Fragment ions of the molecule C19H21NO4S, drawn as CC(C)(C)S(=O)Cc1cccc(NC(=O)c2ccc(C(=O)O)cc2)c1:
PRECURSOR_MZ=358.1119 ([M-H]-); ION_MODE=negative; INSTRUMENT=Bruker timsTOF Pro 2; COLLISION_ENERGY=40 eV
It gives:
+++ [> 30 %]: [209.085 240.049 [C14H10NOS-] 253.076 [C15H11NO3-]]
++ [5–30 %]: [121.030 [C7H5O2-] 181.089 210.093 [C14H12NO-]]
+ [≤ 5 %]: [118.029 [C7H4NO-] 118.033 211.049 225.080 [C14H11NO2-] 254.084 284.041 [C15H10NO3S-]]
